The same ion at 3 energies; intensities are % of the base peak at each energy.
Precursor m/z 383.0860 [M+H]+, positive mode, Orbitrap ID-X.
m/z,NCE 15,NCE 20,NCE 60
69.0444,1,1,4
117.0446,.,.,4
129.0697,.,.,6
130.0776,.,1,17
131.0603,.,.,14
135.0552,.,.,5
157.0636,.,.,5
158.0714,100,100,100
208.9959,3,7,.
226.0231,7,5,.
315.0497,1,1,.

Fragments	158.0714 C9H8N3+, 131.0603 C8H7N2+, 130.0776 C10H10+
Formula	C19H19BrN4
Smiles	Brc1cccc(C2(CNC(c3cccnc3)c3ncc[nH]3)CC2)c1
